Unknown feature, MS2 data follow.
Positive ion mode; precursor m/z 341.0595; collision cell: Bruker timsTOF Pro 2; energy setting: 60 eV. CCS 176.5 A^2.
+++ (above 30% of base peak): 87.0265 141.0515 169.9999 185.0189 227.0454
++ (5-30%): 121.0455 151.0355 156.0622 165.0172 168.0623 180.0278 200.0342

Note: [M+H]+ assumed; M = 341.0595 - 1.0073 = 340.0522 Da.
Mass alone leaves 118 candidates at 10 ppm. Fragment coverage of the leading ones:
C10H12N8O2S2 -0.7 ppm, 100%
C15H14F2N2OS2 +1.9 ppm, 100%
C10H9F5N6S -2.2 ppm, 100%
Tied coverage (C15H14F2N2OS2 / C10H12N8O2S2). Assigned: C15H14F2N2OS2 | +1.9 ppm | RDBE 9
Consistent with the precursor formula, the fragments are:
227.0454 C10H9F2N2S+, loss of C5H6OS
87.0265 C4H7S+, loss of C11H8F2N2OS
Substructure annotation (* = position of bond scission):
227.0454 *Nc1nc(-c2cc(C)c(F)cc2F)cs1
87.0265 *C1CCSC1
Final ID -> Cc1cc(-c2csc(NC(=O)C3CCSC3)n2)c(F)cc1F | C15H14F2N2OS2
